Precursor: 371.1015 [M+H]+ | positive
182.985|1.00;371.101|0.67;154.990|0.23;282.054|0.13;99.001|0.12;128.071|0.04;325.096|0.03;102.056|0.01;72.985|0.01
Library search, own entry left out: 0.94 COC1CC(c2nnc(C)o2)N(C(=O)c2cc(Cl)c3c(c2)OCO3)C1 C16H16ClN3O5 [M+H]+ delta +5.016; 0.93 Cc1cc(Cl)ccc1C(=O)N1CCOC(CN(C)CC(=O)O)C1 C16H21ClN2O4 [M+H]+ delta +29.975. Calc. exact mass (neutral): 370.0932. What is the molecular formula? C16H19ClN2O6. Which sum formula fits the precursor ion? C16H20ClN2O6+. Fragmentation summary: 282.054 C13H13ClNO4+, 182.985 C8H4ClO3+, 154.990 C7H4ClO2+. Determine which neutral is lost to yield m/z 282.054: C3H7NO2. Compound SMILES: CN(CC(=O)O)CC1CN(C(=O)c2cc(Cl)c3c(c2)OCO3)CCO1. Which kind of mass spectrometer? Bruker timsTOF Pro 2. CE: 20/40/60 eV combined. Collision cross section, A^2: 183.4.
